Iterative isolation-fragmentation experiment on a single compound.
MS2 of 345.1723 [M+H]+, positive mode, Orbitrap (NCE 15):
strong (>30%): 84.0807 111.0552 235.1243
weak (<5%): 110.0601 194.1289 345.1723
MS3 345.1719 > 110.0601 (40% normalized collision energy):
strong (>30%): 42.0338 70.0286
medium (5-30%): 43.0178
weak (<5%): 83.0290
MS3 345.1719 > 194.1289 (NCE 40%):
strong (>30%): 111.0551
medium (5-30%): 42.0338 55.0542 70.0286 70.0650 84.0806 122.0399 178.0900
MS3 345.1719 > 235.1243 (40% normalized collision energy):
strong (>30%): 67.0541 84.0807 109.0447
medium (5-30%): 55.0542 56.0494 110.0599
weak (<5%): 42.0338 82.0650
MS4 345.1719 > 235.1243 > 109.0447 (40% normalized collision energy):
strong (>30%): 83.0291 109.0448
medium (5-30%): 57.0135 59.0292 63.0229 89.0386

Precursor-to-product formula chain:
C18H22FN4O2+ -(C12H14FN3O)-> C6H8NO+
C18H22FN4O2+ -(C8H6FNO)-> C10H16N3O+
C18H22FN4O2+ -(C5H6N2O)-> C13H16FN2O+ -(C6H10N2O)-> C7H6F+
So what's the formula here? C18H21FN4O2
In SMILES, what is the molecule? Cc1nccc(OC2CCN(C(=O)NCc3ccc(F)cc3)CC2)n1
